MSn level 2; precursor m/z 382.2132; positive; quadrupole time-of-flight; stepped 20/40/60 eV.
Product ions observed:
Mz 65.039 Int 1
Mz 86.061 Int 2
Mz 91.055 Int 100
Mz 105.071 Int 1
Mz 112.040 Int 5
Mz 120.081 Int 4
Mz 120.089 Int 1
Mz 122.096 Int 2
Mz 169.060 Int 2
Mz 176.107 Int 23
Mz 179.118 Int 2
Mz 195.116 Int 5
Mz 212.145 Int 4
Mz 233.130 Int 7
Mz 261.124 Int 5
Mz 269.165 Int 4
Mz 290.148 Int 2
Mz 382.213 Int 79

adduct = [M+H]+
candidate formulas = C15H27N9OS (0.0 ppm), C17H30F3N3OS (-0.6 ppm), C22H27N3O3 (+1.8 ppm), C19H31ClF3NO (+3.4 ppm), C12H28ClF4N7 (+7.4 ppm); 50 CHNOPSFCl formulas within 10 ppm
formula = C22H27N3O3
fragments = 261.124 C14H17N2O3+; 233.130 C13H17N2O2+; 176.107 C11H14NO+; 112.040 C5H6NO2+; 91.055 C7H7+
diagnostic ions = 91.055 = benzyl/tropylium
smiles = O=C(CNC(=O)C1CN(Cc2ccccc2)CCO1)NCCc1ccccc1
